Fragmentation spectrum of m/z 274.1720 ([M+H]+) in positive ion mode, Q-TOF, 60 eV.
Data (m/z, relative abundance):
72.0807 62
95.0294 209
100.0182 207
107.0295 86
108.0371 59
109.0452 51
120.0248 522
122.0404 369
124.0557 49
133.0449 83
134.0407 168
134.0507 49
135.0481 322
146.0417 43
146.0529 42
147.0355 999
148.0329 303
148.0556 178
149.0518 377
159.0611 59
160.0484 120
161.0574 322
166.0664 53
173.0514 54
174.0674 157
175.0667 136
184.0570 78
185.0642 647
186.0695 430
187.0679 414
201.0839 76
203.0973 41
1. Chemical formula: C16H20FN3
2. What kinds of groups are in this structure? tertiary amine, aniline nitrogen, nitrile, benzene ring, piperidine, pyrrolidine, aryl fluoride
3. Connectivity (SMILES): N#Cc1cc(F)ccc1N1CCC(N2CCCC2)CC1
4. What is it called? 5-fluoro-2-[4-(pyrrolidin-1-yl)piperidin-1-yl]benzonitrile
